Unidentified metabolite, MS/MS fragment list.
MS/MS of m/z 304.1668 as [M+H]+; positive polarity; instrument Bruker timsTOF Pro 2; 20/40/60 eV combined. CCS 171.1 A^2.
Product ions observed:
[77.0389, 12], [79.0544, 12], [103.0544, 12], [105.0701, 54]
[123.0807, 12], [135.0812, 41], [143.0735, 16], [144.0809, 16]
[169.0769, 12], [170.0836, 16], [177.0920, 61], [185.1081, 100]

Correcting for [M+H]+, the parent compound comes out at 304.1668 - 1.0073 = 303.1595 Da.
Candidates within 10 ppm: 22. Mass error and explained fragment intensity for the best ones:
C16H21N3O3 +4.1 ppm, 100%
C10H22N7O2P +7.5 ppm, 91%
C11H19F2N7O -7.9 ppm, 80%
C9H18FN9O2 +9.2 ppm, 100%
Coverage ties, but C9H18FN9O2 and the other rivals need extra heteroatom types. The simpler C16H21N3O3 is right (+4.1 ppm; RDBE 8).
Fragments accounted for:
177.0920 C11H13O2+, loss of C5H9N3O
144.0809 C10H10N+, loss of C6H12N2O3
143.0735 C10H9N+, loss of C6H13N2O3
135.0812 C9H11O+, loss of C7H11N3O2
105.0701 C8H9+, loss of C8H13N3O3
Fragment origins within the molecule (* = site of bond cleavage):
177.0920 *C(=O)CCOc1cc(C)cc(C)c1
135.0812 *COc1cc(C)cc(C)c1
105.0701 *c1cc(C)cc(C)c1
The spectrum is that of 3-(3,5-dimethylphenoxy)-N-[1-(3-methyl-1,2,4-oxadiazol-5-yl)ethyl]propanamide, C16H21N3O3, SMILES Cc1cc(C)cc(OCCC(=O)NC(C)c2nc(C)no2)c1.
